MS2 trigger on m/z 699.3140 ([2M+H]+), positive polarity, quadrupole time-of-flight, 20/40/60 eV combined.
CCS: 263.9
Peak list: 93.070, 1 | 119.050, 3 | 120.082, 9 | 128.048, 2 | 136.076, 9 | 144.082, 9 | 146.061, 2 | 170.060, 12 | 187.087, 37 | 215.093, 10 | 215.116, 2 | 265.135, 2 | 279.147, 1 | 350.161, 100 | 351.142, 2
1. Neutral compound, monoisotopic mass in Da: 349.1539
2. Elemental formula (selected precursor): C38H39N10O4+
3. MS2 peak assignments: 350.161 C19H20N5O2+; 215.093 C11H11N4O+; 144.082 C10H10N+; 136.076 C8H10NO+; 120.082 C8H10N+
4. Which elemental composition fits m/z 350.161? C19H20N5O2+
5. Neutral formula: C19H19N5O2
6. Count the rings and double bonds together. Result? 13
7. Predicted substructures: amide, benzene ring
8. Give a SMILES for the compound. Cc1ccccc1C(=O)NC(C)c1ccc(-n2cc(C(N)=O)nn2)cc1
